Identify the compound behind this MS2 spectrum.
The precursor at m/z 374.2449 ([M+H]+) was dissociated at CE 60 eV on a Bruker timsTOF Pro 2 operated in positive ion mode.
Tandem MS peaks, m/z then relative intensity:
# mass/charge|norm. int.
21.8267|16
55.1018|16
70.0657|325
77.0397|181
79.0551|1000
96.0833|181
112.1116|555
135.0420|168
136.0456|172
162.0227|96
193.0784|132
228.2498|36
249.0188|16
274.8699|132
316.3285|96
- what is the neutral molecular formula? C21H31N3O3
- Resolved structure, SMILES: CC1CCN(CC2CCCN(C(=O)NCc3cccc4c3OCO4)C2)CC1
